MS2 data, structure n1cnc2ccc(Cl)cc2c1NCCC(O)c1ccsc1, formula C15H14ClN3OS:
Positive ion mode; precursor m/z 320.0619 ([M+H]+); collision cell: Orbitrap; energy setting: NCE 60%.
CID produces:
intense, > 30 %: [192.0321]
moderate, 5–30 %: [165.0214, 157.0633, 123.0261]
